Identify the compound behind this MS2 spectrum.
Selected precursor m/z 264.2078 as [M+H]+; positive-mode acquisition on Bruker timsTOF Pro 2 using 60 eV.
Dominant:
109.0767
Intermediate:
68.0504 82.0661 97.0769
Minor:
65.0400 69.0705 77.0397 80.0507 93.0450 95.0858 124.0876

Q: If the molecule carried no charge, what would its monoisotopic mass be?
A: 263.1998
Q: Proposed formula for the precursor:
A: C15H26N3O+
Q: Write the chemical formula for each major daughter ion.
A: 109.0767 C6H9N2+, 97.0769 C5H9N2+, 82.0661 C5H8N+, 68.0504 C4H6N+
Q: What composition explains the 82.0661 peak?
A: C5H8N+
Q: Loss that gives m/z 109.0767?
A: C9H17NO
Q: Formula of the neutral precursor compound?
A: C15H25N3O
Q: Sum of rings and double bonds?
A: 5
Q: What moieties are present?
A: amide, pyrazole
Q: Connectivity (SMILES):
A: Cc1n[nH]c(C)c1CNC(=O)CC1CCCCC1C
Q: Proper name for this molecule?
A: N-[(3,5-dimethyl-1H-pyrazol-4-yl)methyl]-2-(2-methylcyclohexyl)acetamide
